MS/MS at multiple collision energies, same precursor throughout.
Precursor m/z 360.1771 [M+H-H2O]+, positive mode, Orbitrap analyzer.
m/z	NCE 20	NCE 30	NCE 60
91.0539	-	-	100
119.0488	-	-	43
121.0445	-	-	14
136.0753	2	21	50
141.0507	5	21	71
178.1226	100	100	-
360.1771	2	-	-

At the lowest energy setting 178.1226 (C11H16NO+) is the base peak; at the highest, 91.0539 (C7H7+) is.
fragments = 178.1226 C11H16NO+, 141.0507 C8H7F2+, 136.0753 C8H10NO+, 121.0445 C8H6F+, 119.0488 C8H7O+, 91.0539 C7H7+
formula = C21H25F2NO3
smiles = CC(C)Oc1ccc(C(O)CNC(=O)CC(C)c2ccc(F)cc2F)cc1
